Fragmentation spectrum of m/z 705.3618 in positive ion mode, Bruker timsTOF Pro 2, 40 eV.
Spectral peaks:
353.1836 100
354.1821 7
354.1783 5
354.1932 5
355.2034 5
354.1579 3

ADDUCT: [2M+H]+
FORMULA: C17H20N8O
PRECURSOR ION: C34H41N16O2+
FRAGMENTS: 353.1836 C17H21N8O+
